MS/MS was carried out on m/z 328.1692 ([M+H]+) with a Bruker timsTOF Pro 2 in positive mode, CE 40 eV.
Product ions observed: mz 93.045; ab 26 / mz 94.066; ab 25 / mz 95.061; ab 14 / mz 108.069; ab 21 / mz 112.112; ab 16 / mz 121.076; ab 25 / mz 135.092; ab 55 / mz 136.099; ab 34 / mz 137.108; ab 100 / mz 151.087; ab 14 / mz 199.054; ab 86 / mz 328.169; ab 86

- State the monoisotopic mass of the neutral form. 327.1617
- What's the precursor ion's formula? C15H26N3O3S+
- Exercise: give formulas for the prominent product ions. 199.054 C8H11N2O2S+, 137.108 C8H13N2+, 135.092 C8H11N2+, 121.076 C7H9N2+, 112.112 C7H14N+, 108.069 C6H8N2+, 94.066 C6H8N+, 93.045 C5H5N2+
- Determine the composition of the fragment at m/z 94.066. C6H8N+
- Anyone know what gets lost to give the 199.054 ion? C7H15NO
- What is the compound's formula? C15H25N3O3S
- Double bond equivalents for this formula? 5
- Substructure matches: alcohol; sulfonamide; pyrrolidine; pyrazole
- Report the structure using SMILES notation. CC1CN(S(=O)(=O)c2c3c(nn2C)CCCC3)CC1(C)CO
